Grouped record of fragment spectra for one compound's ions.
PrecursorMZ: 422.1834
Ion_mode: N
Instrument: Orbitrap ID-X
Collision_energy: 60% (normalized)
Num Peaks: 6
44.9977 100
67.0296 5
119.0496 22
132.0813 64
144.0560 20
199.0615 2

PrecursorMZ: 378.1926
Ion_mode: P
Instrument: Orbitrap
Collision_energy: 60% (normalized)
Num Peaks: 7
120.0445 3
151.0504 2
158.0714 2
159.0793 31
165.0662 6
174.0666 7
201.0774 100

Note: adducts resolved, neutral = 377.1852 from 422.1834 as [M+HCOO]-, 377.1853 from 378.1926 as [M+H]+.
What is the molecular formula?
C21H23N5O2
What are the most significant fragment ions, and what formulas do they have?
from the [M+H]+ precursor, 201.0774 C10H9N4O+; 174.0666 C9H8N3O+
Molecular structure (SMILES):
CC1CN(C(=O)NCc2ccc(-n3ccnc3)nc2)CC(c2ccccc2)O1
